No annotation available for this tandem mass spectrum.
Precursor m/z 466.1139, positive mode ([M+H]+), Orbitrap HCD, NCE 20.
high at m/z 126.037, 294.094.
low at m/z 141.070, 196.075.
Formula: C25H23NO4S2
Smiles: COc1ccc(S(=O)(=O)C(CNC(=O)Cc2cccc3ccccc23)c2cccs2)cc1
